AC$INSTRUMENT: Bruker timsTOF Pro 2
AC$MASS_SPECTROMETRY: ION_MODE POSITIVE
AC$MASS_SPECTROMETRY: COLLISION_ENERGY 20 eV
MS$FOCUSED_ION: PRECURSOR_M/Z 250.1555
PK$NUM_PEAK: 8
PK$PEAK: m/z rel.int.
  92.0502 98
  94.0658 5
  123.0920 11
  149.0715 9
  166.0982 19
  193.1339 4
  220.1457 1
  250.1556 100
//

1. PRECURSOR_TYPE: [M+H]+
2. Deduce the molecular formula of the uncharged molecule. C13H19N3O2
3. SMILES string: CN(Cc1cccnc1)C(=O)NC1CCOCC1
